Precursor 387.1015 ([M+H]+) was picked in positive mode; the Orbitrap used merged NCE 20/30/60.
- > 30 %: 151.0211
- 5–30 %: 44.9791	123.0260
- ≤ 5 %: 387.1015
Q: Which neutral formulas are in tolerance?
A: C14H21F2O8P (0.0 ppm), C19H18N2O5S (+1.5 ppm), C11H18Cl2F2N8O (-1.7 ppm), C16H22ClF3O3S (+3.1 ppm), C16H17ClF2N4O3 (-3.9 ppm); 87 CHNOPSFCl formulas within 5 ppm
Q: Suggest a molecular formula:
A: C19H18N2O5S
Q: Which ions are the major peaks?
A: 151.0211 C8H7OS+, 123.0260 C7H7S+, 44.9791 CHS+
Q: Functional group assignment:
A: amide, carbamate, thioether, benzene ring
Q: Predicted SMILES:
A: CSc1ccccc1C(=O)NCC1CN(c2ccc3c(c2)OCO3)C(=O)O1
